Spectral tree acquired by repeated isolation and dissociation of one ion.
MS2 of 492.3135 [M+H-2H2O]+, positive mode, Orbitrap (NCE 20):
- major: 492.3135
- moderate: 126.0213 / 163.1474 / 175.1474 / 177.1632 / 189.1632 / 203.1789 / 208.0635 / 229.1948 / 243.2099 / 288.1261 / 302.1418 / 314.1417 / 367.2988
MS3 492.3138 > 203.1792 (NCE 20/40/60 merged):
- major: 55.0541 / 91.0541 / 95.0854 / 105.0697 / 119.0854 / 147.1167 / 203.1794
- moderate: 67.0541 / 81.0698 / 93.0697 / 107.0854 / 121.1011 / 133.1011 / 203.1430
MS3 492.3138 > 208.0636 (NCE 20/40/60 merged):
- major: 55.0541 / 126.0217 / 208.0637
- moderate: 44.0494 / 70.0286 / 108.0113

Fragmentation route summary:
C28H46NO4S+ -(C13H23NO4S)-> C15H23+
C28H46NO4S+ -(C21H32)-> C7H14NO4S+
Question: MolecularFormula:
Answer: C28H49NO6S
Question: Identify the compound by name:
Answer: Tauro-Obeticholic acid
Question: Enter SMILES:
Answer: CCC1C(O)C2C3CCC(C(C)CCC(=O)NCCS(=O)(=O)O)C3(C)CCC2C2(C)CCC(O)CC12
